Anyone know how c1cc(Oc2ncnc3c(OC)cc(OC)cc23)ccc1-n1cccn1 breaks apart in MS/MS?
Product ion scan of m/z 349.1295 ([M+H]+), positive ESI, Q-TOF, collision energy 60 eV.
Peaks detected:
       idx        M/Z Height (%)      label
-------------------------------------------
         1    94.0294         41
         2   122.0248        100
         3   133.0170         83
         4   143.0612         55    C9H7N2+
         5   148.0404         62
         6   170.0722         75
         7   176.0360         78   C9H6NO3+
         8   263.0934         88
